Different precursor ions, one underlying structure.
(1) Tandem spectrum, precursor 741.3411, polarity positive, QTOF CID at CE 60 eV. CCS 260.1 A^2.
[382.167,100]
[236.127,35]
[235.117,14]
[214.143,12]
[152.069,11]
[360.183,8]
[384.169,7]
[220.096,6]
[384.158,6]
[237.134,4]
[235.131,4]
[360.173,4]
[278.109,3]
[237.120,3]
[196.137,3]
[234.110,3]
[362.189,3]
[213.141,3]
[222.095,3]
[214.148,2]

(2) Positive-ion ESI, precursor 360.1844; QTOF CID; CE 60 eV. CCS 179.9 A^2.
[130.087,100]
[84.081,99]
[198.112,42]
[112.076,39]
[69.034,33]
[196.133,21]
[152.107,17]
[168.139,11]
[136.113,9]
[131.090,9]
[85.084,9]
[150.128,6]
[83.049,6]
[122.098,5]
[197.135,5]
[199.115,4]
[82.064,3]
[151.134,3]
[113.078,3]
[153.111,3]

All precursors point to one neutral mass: 359.1759 from 741.3411 as [2M+Na]+; 359.1771 from 360.1844 as [M+H]+.
1. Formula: C17H29NO5S
2. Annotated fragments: from the [2M+Na]+ precursor, 382.167 C17H29NNaO5S+, 214.143 C11H20NO3+, 152.069 C6H11NNaO2+
3. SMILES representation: CC(C)C(C(=O)N1CCC(C)(C(=O)O)C1)S(=O)(=O)C1CCCCC1
4. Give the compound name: 1-[2-(cyclohexanesulfonyl)-3-methylbutanoyl]-3-methylpyrrolidine-3-carboxylic acid
